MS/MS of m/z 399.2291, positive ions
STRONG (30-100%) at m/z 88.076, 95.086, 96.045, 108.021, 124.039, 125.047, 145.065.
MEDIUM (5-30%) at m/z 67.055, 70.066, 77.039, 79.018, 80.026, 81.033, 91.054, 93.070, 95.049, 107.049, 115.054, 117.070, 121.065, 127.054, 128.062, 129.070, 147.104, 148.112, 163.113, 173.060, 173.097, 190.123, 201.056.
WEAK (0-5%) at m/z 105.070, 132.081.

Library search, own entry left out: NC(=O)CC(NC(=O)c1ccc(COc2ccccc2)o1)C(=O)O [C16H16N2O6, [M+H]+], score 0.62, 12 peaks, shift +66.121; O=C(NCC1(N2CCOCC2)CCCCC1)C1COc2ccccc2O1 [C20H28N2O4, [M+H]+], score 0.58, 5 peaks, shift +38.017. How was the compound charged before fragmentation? [M+H]+. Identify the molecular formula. C23H30N2O4. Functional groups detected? amide, tertiary amine, benzene ring, morpholine, furan. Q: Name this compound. N-{[1-(morpholin-4-yl)cyclohexyl]methyl}-5-(phenoxymethyl)furan-2-carboxamide. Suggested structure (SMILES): O=C(NCC1(N2CCOCC2)CCCCC1)c1ccc(COc2ccccc2)o1. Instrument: Bruker timsTOF Pro 2. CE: 60 eV. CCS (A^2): 197.8.
